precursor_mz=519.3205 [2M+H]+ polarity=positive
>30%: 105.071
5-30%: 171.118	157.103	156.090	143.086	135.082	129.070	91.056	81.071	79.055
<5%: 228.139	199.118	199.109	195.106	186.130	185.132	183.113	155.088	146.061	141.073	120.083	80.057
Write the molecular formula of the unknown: C16H21NO2
Molecule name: 2-(cyclopent-2-en-1-yl)-N-{[3-(methoxymethyl)phenyl]methyl}acetamide
Elucidated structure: COCc1cccc(CNC(=O)CC2C=CCC2)c1
Instrument: Bruker timsTOF Pro 2
CE: 60 eV
Collision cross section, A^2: 228.2
